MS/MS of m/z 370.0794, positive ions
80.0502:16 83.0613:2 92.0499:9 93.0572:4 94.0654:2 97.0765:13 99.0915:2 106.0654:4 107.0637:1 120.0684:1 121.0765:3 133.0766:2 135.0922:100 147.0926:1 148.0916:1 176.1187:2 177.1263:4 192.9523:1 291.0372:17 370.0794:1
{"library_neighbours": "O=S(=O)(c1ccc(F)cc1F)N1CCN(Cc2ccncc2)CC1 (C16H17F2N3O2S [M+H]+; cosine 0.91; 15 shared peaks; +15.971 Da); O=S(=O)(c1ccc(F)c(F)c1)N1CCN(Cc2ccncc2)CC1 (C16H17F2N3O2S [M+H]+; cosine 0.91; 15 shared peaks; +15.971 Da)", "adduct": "[M+H]+", "neutral_mass": "369.0714", "candidate_formulas": "C11H14F3N5O4S (+0.7 ppm), C13H18ClF2N3O3S (-1.1 ppm), C16H17ClFN3O2S (+2.0 ppm), C12H17ClFN3O7 (-4.8 ppm), C15H12N7O3P (-4.9 ppm); 138 CHNOPSFCl formulas within 10 ppm", "formula": "C16H17ClFN3O2S", "fragments": "291.0372 C11H13ClFN2O2S+, 135.0922 C8H11N2+, 97.0765 C5H9N2+", "smiles": "O=S(=O)(c1cccc(Cl)c1F)N1CCN(Cc2ccncc2)CC1", "name": "1-(3-chloro-2-fluorobenzenesulfonyl)-4-[(pyridin-4-yl)methyl]piperazine", "instrument": "Bruker timsTOF Pro 2", "collision_energy": "40 eV", "ccs": "184.4"}
